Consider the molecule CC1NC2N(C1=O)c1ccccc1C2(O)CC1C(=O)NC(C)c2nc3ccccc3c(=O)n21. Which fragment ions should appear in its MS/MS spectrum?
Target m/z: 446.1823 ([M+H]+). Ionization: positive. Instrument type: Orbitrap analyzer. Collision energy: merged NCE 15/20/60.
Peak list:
130.0651 6 C9H8N+
144.0809 16 C10H10N+
147.0554 2 C8H7N2O+
154.0652 11 C11H8N+
156.0683 2 C10H8N2+
169.0764 4 C11H9N2+
171.0918 100 C11H11N2+
188.0821 8 C10H10N3O+
199.0867 82 C12H11N2O+
230.0928 47 C12H12N3O2+
410.1615 2 C24H20N5O2+
428.1719 50 C24H22N5O3+
